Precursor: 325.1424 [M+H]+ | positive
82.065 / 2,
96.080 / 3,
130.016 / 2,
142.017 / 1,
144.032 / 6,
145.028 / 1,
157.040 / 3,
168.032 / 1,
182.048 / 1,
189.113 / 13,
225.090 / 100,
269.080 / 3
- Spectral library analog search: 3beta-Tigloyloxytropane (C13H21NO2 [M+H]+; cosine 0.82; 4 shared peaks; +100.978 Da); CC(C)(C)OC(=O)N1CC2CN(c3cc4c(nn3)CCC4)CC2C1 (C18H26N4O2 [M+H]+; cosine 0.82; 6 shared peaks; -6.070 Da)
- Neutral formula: C15H21ClN4O2
- Identify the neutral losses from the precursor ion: C4H8 (butene) to 269.080; C5H8O2 (a Boc group, as isobutene + CO2) to 225.090
- Which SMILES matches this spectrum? CC(C)(C)OC(=O)N1C2CCC1CN(c1ccnc(Cl)n1)C2
- Instrument: Orbitrap ID-X
- Which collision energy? 60% (normalized)
